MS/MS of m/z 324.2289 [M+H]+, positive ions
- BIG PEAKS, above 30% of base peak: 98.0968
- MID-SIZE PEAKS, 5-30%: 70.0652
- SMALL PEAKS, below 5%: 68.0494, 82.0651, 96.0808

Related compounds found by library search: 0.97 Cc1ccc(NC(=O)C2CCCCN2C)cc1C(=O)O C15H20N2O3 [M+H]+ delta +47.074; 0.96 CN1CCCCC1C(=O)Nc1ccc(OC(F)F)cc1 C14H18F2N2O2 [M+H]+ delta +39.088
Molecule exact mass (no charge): 323.2209
Possible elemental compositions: C17H29N3O3 (+2.3 ppm), C16H34ClNO3 (-3.4 ppm), C10H26FN9O2 (+7.0 ppm); 15 CHNOPSFCl formulas within 10 ppm
Composition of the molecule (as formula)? C17H29N3O3
Unsaturation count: 5
functional_groups: carboxylic acid; amide; tertiary amine; piperidine
Exam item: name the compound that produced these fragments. 2-[(cyclopropylmethyl)({3-[(2S)-1-methylpiperidine-2-amido]cyclobutyl})amino]acetic acid
Report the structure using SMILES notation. CN1CCCCC1C(=O)NC1CC(N(CC(=O)O)CC2CC2)C1
Instrument: Bruker timsTOF Pro 2
Which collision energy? 60 eV
CCS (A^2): 179.9
